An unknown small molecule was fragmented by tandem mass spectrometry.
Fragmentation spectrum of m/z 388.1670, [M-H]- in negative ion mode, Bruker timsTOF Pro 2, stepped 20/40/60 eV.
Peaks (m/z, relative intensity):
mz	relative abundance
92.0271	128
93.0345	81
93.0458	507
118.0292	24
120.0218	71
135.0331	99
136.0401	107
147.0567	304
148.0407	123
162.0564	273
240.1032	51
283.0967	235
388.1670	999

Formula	C23H23N3O3
Smiles	CC(Oc1ccc(C(=O)NCCC(=O)Nc2cccnc2)cc1)c1ccccc1
